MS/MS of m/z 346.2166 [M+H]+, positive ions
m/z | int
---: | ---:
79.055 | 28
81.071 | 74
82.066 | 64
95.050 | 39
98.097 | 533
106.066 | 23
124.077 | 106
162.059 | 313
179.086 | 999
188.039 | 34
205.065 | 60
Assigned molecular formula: C16H31N3O3S
Precursor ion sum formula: C16H32N3O3S+
Which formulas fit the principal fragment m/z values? 162.059 C6H12NO2S+, 124.077 C7H10NO+, 98.097 C6H12N+, 82.066 C5H8N+, 81.071 C6H9+
SMILES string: CC1(C)CCC(CNC(=O)N2CCC(CS(N)(=O)=O)CC2)CC1
Which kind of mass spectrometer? Bruker timsTOF Pro 2
Energy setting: 40 eV
Collision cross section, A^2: 185.3
